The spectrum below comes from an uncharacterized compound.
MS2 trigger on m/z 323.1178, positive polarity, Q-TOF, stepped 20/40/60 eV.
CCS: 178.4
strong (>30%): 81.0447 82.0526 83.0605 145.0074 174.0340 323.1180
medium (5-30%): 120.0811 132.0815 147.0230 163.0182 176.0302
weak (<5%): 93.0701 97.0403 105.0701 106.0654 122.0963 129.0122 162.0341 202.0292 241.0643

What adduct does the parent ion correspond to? [M+H]+. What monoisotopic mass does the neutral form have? 322.1100. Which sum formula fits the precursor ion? C14H19N4O3S+. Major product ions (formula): 83.0605 C4H7N2+, 82.0526 C4H6N2+, 81.0447 C4H5N2+. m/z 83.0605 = C4H7N2+. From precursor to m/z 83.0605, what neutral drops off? C10H12N2O3S. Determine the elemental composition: C14H18N4O3S. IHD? 8. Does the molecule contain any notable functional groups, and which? amide; sulfonamide; benzene ring; imidazole. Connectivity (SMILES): CCc1ccc(NC(=O)CNS(=O)(=O)c2cn(C)cn2)cc1.
